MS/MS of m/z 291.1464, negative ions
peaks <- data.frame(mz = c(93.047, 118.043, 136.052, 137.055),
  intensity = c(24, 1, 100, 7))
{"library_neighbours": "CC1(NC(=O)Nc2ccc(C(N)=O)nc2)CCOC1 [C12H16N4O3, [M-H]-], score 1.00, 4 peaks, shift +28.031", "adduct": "[M-H]-", "neutral_mass": "292.1535", "candidate_formulas": "C14H20N4O3 (+0.5 ppm), C11H21FN4O4 (-3.4 ppm), C14H25FO3S (+9.7 ppm); 16 CHNOPSFCl formulas within 10 ppm", "formula": "C14H20N4O3", "fragments": "136.052 C6H6N3O-, 93.047 C5H5N2-", "rdbe": "7", "name": "5-{[(2,2-dimethyloxan-4-yl)carbamoyl]amino}pyridine-2-carboxamide", "smiles": "CC1(C)CC(NC(=O)Nc2ccc(C(N)=O)nc2)CCO1", "instrument": "Bruker timsTOF Pro 2", "collision_energy": "40 eV", "ccs": "177.9"}
